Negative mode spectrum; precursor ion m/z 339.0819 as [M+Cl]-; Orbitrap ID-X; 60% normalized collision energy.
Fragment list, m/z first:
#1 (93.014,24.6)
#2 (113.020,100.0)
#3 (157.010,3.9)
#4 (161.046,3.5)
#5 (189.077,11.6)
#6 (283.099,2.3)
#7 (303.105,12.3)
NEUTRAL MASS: 304.1136
CANDIDATE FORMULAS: C10H14F6N4 (+0.8 ppm), C9H16N6O6 (-2.1 ppm), C8H22FN4O3PS (-3.1 ppm), C15H14F2N4O (-3.5 ppm), C7H16ClF3N8 (-4.5 ppm); 23 CHNOPSFCl formulas within 5 ppm
FORMULA: C15H14F2N4O
NEUTRAL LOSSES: ClH (hydrogen chloride) to 303.105
GROUPS: amide, benzene ring, pyrrolidine, pyrimidine, aryl fluoride
SMILES: O=C(Nc1cnc(N2CCCC2)nc1)c1cc(F)cc(F)c1
NAME: 3,5-DIFLUORO-N-[2-(PYRROLIDIN-1-YL)PYRIMIDIN-5-YL]BENZAMIDE
